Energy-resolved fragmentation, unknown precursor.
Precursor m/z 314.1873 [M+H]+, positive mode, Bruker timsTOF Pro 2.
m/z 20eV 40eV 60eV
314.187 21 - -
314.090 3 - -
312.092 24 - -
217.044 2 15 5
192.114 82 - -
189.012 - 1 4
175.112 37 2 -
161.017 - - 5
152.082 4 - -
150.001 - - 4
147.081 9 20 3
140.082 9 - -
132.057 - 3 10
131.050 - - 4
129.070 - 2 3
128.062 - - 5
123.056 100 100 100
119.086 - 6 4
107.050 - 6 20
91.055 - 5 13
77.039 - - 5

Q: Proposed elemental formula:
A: C18H23N3O2
Q: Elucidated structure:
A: CCOc1ccc(C2CCCN2C(=O)c2cc(C)n(C)n2)cc1
